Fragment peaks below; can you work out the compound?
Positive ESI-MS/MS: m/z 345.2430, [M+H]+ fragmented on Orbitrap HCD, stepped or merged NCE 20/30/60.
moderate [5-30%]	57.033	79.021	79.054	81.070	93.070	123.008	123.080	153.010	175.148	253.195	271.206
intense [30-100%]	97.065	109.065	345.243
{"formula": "C22H32O3", "groups": "ester, ketone, steroid-type tetracycle", "name": "testosterone propionate", "smiles": "CCC(=O)OC1CCC2C3CCC4=CC(=O)CCC4(C)C3CCC12C"}
